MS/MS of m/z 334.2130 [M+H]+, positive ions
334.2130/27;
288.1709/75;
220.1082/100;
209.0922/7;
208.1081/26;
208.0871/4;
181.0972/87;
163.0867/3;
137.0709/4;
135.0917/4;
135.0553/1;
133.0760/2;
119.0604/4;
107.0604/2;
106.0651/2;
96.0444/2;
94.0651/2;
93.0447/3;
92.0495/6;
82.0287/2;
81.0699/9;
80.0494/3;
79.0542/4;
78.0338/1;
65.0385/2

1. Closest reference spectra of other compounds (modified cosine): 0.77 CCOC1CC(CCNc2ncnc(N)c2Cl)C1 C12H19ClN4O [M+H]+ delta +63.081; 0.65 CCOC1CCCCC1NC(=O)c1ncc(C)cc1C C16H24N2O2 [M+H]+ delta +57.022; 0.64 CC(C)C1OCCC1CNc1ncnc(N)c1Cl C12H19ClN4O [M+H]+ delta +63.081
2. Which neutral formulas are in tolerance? C18H27N3O3 (+1.4 ppm), C15H28FN3O4 (-2.0 ppm), C13H28ClN7O (+4.0 ppm); 8 CHNOPSFCl formulas within 5 ppm
3. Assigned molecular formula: C18H27N3O3
4. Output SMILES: CCOC1(C)CCN(C(=O)c2cc(N3CCOCC3)ccn2)CC1
5. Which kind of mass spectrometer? Orbitrap ID-X, MSn scans merged into one pseudo-MS2
6. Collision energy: merged NCE 20/30/40/60
